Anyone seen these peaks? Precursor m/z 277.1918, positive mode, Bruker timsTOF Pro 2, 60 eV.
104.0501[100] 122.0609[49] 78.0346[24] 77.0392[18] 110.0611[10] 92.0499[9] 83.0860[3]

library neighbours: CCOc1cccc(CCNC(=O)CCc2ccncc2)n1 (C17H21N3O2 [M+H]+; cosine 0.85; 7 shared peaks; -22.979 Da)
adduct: [M+H]+
formula: C16H24N2O2
smiles: C=C(C)CC(C)C(=O)NCCc1cccc(OCC)n1
